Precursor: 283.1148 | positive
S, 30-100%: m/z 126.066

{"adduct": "[M+H]+", "candidate_formulas": "C10H14N6O4 (-0.5 ppm), C18H18OS (-1.1 ppm), C13H18F4S (+3.5 ppm), C9H18N2O8 (+4.3 ppm), C11H15FN6S (+4.4 ppm); 11 CHNOPSFCl formulas within 5 ppm", "formula": "C10H14N6O4", "precursor_ion": "C10H15N6O4+", "rdbe": "7", "smiles": "Cc1cn(C2OC(CO)C(N=[N+]=[N-])C2O)c(=O)nc1N", "name": "3'-Azido-3'-deoxy-5-methylcytidine", "instrument": "Orbitrap ID-X", "collision_energy": "NCE 15"}
